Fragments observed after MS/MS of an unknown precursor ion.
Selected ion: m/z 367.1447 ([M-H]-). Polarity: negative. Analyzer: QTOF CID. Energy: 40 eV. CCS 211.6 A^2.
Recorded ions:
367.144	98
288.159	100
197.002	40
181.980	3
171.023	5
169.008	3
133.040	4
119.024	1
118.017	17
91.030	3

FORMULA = C16H24N4O4S
SMILES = CS(=O)(=O)c1ccc(NC(=O)N2CCN(CC3CCCO3)CC2)cn1
